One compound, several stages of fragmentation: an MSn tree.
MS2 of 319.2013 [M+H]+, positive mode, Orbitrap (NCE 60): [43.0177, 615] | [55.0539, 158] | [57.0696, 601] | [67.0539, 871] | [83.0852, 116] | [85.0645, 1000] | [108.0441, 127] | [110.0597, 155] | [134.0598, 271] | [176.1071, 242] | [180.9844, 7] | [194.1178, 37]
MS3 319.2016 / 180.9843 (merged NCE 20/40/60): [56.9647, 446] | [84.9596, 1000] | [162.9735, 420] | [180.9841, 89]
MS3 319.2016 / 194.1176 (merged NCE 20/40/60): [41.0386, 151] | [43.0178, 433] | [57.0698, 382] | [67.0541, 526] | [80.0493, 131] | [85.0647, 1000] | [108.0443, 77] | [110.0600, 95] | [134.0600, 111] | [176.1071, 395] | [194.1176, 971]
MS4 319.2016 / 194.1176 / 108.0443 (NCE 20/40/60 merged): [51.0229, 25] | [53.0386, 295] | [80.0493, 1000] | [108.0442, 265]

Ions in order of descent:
C18H27N2O3+, minus C7H11NO gives C11H16NO2+, minus C5H10O gives C6H6NO+
Anyone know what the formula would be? C18H26N2O3. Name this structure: N-cyclohexyl-N'-[2-(tetrahydro-2-furanylmethoxy)phenyl]urea. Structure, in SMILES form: O=C(Nc1ccccc1OCC1CCCO1)NC1CCCCC1.
